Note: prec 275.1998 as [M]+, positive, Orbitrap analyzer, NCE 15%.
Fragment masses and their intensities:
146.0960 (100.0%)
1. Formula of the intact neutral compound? C16H25N3O
2. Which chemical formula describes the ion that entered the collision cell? C16H25N3O+
3. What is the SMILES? CCC(C)NC(=O)NCC(C)N1CCc2ccccc21
